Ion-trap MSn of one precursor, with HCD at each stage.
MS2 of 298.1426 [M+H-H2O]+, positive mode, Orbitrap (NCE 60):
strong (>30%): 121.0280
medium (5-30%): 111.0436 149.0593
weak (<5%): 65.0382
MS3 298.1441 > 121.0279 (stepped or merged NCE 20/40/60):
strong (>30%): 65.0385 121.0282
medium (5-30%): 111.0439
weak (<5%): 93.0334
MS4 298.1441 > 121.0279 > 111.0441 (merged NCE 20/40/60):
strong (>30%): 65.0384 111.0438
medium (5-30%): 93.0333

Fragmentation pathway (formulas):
C18H20NO3+ -(C11H15NO)-> C7H5O2+
1. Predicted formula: C18H21NO4
2. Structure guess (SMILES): CCOc1ccc(C(=O)NCC(O)(c2ccco2)C2CC2)cc1
